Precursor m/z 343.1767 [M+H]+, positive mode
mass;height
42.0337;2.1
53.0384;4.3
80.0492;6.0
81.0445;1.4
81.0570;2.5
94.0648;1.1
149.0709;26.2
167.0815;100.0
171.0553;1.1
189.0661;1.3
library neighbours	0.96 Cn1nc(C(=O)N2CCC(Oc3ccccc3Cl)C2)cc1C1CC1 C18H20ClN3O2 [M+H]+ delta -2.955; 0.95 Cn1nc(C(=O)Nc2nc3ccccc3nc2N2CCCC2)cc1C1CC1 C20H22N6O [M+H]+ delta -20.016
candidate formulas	C18H22N4O3 (+0.7 ppm), C14H27FO8 (+1.2 ppm), C16H24F2N4S (+1.3 ppm), C16H27N2O4P (-4.2 ppm), C17H26O7 (+4.6 ppm); 24 CHNOPSFCl formulas within 5 ppm
formula	C18H22N4O3
smiles	CC(C)Oc1ccc(NC(=O)c2cc(C3CC3)n(C)n2)cc1C(N)=O
instrument	Orbitrap ID-X
collision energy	60% (normalized)
